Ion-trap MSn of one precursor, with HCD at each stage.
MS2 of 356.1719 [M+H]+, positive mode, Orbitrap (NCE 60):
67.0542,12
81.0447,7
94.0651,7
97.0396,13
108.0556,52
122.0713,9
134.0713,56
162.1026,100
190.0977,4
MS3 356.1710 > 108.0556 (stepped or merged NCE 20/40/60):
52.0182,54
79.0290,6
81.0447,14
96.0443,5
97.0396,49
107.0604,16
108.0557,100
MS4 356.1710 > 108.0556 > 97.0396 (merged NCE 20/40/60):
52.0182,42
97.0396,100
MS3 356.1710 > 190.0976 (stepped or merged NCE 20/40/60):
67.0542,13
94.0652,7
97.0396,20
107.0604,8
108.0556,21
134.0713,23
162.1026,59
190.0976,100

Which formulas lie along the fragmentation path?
C18H22N5O3+ -(C13H16N2O3)-> C5H6N3+
C18H22N5O3+ -(C8H10N2O2)-> C10H12N3O+
- Predicted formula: C18H21N5O3
- In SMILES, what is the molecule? COC(=O)Nc1ccc(NC(=O)C2CCCN(c3cnccn3)C2)cc1
